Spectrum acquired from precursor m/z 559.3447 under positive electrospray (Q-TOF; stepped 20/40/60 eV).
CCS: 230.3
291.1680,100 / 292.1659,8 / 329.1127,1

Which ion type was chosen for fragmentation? [2M+Na]+. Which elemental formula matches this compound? C14H24N2O3.
